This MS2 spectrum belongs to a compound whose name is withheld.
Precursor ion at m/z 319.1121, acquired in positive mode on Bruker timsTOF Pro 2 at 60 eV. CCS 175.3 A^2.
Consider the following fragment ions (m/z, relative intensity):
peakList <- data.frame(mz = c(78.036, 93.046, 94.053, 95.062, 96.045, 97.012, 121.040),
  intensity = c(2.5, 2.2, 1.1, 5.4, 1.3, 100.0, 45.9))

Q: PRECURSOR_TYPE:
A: [M+H]+
Q: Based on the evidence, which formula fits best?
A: C16H18N2O3S
Q: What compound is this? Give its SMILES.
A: CC1OCCOC1C(=O)N(Cc1ccsc1)c1cccnc1
